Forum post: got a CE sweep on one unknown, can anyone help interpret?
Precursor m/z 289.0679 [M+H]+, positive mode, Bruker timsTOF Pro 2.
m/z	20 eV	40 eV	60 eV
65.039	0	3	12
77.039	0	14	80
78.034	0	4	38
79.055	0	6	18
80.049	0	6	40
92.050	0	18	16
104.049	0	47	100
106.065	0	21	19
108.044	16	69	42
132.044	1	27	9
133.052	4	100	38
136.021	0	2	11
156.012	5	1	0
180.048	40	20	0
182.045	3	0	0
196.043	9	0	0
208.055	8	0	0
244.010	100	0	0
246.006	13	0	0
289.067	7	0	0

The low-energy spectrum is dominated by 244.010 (C9H10NO3S2+), the high-energy spectrum by 104.049 (C7H6N+).
1. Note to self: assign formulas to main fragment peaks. 244.010 C9H10NO3S2+; 180.048 C9H10NOS+; 136.021 C7H6NS+; 133.052 C8H7NO+; 132.044 C8H6NO+; 106.065 C7H8N+; 104.049 C7H6N+; 92.050 C6H6N+
2. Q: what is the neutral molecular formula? C11H16N2O3S2
3. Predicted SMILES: CSCC(=O)Nc1ccc(S(=O)(=O)N(C)C)cc1
